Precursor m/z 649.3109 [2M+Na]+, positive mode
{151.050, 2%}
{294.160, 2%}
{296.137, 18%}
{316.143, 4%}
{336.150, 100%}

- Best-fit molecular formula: C15H21F2N3O2
- Looking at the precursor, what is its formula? C30H42F4N6NaO4+
- What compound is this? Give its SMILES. O=C(NC(C(F)F)C1CCCCC1)c1cc2n(n1)CCCO2
- Instrument: Bruker timsTOF Pro 2
- CE: 60 eV
- Collision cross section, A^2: 262.8
